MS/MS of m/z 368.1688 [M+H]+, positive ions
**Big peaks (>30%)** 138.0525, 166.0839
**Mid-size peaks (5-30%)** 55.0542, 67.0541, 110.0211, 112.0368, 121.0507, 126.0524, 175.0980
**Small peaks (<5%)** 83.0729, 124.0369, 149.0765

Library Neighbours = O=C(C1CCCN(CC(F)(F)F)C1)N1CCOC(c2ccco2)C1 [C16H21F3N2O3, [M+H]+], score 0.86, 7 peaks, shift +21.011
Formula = C17H20F3N5O
Fragments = 175.0980 C9H11N4+, 166.0839 C7H11F3N+, 138.0525 C5H7F3N+, 126.0524 C4H7F3N+, 110.0211 C3H3F3N+
Smiles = Cn1cnc(-c2cccc(NC(=O)C3CCCN(CC(F)(F)F)C3)c2)n1
Instrument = Orbitrap ID-X
Collision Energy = NCE 60%
